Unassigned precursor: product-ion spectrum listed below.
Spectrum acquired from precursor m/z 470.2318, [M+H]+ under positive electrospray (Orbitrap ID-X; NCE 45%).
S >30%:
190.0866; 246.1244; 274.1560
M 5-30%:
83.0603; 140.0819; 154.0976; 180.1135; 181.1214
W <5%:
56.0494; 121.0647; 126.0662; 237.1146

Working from [M+H]+: M = 470.2318 - 1.0073 = 469.2245 Da.
Candidates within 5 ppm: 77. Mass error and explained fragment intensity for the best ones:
C25H32ClN5O2 +0.2 ppm, 100%
C22H35N3O6S -0.3 ppm, 100%
C24H32N5O3P +0.5 ppm, 100%
Coverage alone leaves C25H32ClN5O2 and C22H35N3O6S tied. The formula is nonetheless C25H32ClN5O2 (+0.2 ppm, RDBE 12).
With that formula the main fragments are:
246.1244 C13H16N3O2+, loss of C12H17ClN2
180.1135 C9H14N3O+, loss of C16H19ClN2O
154.0976 C7H12N3O+, loss of C18H21ClN2O
140.0819 C6H10N3O+, loss of C19H23ClN2O
121.0647 C8H9O+, loss of C17H24ClN5O
83.0603 C4H7N2+, loss of C21H26ClN3O2
56.0494 C3H6N+, loss of C22H27ClN4O2
Taken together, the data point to nefazodone (C25H32ClN5O2; CCc1nn(CCCN2CCN(c3cccc(Cl)c3)CC2)c(=O)n1CCOc1ccccc1).
